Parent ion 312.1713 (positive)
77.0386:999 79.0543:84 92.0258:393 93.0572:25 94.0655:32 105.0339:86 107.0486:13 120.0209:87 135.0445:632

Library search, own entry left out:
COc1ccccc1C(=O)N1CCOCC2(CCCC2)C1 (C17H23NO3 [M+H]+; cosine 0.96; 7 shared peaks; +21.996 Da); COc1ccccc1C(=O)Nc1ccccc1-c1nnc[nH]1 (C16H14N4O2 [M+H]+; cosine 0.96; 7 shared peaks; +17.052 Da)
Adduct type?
[M+H]+
Anyone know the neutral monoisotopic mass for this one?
311.1634
Possible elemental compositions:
C13H24F3N3S (-0.9 ppm), C9H23FN7O2P (+1.7 ppm), C18H21N3O2 (+2.1 ppm), C11H26N3O5P (+9.7 ppm); 26 CHNOPSFCl formulas within 10 ppm
Formula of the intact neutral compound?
C18H21N3O2
What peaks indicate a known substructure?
135.0445 = methylenedioxybenzyl or methoxybenzoyl, 105.0339 = benzoyl, 77.0386 = phenyl
Common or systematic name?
1-(2-methoxybenzoyl)-4-[(pyridin-3-yl)methyl]piperazine
2D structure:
c1ccc(CN2CCN(C(=O)c3ccccc3OC)CC2)cn1
MS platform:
Bruker timsTOF Pro 2
Which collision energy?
60 eV
Collision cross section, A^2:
172.9
